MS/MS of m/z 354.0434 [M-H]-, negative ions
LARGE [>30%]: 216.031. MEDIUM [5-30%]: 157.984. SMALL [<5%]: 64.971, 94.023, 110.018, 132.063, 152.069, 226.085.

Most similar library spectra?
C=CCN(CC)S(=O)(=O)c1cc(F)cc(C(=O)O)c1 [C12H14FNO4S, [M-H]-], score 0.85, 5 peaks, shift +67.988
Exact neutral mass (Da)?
355.0501
Which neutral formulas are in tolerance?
C13H13F4NO4S (+1.5 ppm), C10H21Cl2FNO5P (-3.3 ppm), C12H11F2N7S2 (+6.0 ppm), C8H12Cl2FN9O2 (+8.9 ppm), C10H18ClN5O3S2 (-9.2 ppm); 123 CHNOPSFCl formulas within 10 ppm
Suggest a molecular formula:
C13H13F4NO4S
Which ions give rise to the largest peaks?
216.031 C6H9F3NO2S-, 157.984 C6H3FO2S-, 110.018 C6H3FO-
Candidate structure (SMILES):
O=C(O)c1ccc(F)c(S(=O)(=O)N2CCCC(C(F)(F)F)C2)c1
Which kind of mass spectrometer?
Bruker timsTOF Pro 2
Collision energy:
40 eV
CCS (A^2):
172.8
